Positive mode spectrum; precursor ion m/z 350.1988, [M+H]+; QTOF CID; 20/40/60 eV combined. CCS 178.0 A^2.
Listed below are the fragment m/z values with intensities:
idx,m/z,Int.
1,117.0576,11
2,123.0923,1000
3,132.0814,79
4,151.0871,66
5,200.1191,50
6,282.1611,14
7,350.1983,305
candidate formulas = C18H28N3O2P (-1.1 ppm), C14H28ClF4N3 (+2.1 ppm), C12H25ClFN9 (+2.8 ppm), C20H23N5O (+3.6 ppm), C17H29F2NO2S (+8.1 ppm); 27 CHNOPSFCl formulas within 10 ppm
formula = C20H23N5O
fragments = 200.1191 C12H14N3+, 151.0871 C8H11N2O+, 132.0814 C9H10N+, 123.0923 C7H11N2+
smiles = Cc1nn(C)c(C)c1CC(=O)N1CC(n2cccn2)Cc2ccccc21
